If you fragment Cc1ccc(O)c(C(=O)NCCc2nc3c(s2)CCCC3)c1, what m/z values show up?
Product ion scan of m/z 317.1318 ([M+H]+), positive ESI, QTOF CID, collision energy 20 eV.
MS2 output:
135.045[9];
152.071[7];
154.069[2];
166.069[100];
183.095[75];
317.133[92]
CCS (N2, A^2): 178.2
